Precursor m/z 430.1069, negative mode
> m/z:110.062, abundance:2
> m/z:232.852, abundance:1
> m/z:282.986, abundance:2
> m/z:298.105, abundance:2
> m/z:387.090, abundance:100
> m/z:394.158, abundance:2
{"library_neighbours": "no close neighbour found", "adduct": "[M-H]-", "formula": "C19H16F3N7S", "smiles": "c1(C(F)(F)F)ccc(-n2nnnc2CSc2nnc(-c3ccccc3C)n2C)cc1", "instrument": "Bruker timsTOF Pro 2", "collision_energy": "stepped 20/40/60 eV", "ccs": "209.7"}
